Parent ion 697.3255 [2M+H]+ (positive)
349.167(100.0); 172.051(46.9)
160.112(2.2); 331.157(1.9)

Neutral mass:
348.1586
What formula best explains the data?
C20H20N4O2
Groups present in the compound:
amide; alcohol; benzene ring; pyrrolidine
Annotation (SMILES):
O=C(c1ccc(-c2ncn[nH]2)cc1)N1CCC(CO)(c2ccccc2)C1
Instrument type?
Bruker timsTOF Pro 2
CE:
stepped 20/40/60 eV
Collision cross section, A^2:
271.9
